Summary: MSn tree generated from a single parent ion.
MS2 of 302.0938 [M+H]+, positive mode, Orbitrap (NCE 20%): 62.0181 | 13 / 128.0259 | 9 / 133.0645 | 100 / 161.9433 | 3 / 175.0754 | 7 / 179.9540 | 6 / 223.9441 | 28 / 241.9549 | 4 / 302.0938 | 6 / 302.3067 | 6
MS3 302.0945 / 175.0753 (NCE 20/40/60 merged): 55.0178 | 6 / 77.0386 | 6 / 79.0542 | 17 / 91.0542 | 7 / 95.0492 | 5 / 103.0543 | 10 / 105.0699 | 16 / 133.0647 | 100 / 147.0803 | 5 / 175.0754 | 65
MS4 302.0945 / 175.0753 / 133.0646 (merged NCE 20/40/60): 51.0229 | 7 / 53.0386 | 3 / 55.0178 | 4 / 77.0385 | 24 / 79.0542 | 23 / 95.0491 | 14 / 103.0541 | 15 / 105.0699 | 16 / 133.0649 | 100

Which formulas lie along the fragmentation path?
C17H17ClNO2+, minus C6H6ClN gives C11H11O2+, minus C2H2O gives C9H9O+
formula: C17H16ClNO2
smiles: C1Cc2cc(CCC(=O)Nc3ccccc3Cl)ccc2O1
name: N-(2-chlorophenyl)-3-(2,3-dihydro-1-benzofuran-5-yl)propanamide
